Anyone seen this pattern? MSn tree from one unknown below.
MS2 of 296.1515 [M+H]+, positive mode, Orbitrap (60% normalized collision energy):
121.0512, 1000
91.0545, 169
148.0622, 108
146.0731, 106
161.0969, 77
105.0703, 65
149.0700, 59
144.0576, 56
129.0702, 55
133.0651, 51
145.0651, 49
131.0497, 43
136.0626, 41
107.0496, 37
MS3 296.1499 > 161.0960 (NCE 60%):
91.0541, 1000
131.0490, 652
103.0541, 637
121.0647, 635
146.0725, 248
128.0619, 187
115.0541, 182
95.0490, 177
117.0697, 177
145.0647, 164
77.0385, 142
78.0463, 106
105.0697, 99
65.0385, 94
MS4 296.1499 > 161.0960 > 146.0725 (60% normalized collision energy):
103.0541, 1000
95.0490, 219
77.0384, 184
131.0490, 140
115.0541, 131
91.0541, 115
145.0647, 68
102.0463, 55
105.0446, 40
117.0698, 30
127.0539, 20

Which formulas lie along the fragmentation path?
C16H18N5O+ -(C5H5N5)-> C11H13O+ -(CH3)-> C10H10O+
What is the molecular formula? C16H17N5O. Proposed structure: c1cc(C2CCCN2c2ccc3nncn3n2)ccc1OC.
